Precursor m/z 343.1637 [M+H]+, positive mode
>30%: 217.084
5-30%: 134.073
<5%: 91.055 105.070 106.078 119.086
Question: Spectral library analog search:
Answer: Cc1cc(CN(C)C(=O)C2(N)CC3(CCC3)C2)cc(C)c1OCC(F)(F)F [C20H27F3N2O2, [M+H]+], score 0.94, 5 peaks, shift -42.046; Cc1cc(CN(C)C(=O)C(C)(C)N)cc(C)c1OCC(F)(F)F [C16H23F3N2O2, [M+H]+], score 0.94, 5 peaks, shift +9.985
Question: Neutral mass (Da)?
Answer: 342.1555
Question: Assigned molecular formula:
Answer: C17H21F3N2O2
Question: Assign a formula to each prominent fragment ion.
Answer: 217.084 C11H12F3O+; 106.078 C8H10+
Question: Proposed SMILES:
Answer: C#CCNC(=O)CN(C)Cc1cc(C)c(OCC(F)(F)F)c(C)c1
Question: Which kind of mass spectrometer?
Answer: Bruker timsTOF Pro 2
Question: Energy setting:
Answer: 40 eV
Question: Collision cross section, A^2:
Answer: 181.7
